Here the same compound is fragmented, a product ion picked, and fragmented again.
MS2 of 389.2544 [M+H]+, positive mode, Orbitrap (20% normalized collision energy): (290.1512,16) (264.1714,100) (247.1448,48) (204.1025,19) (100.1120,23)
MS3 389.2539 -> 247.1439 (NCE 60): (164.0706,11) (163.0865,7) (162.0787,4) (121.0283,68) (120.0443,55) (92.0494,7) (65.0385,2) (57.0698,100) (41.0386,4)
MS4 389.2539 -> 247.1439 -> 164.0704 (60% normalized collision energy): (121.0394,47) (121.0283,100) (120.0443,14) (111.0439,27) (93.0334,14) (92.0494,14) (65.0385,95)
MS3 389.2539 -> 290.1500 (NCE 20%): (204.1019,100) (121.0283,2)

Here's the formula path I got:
C21H33N4O3+ -(C7H14N2O)-> C14H19N2O2+
C21H33N4O3+ -(C6H13N)-> C15H20N3O3+
Anyone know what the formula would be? C21H32N4O3
Output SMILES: N(C(=O)NCCNC(=O)c1ccc(NC(=O)C(C)(C)C)cc1)C1CCCCC1
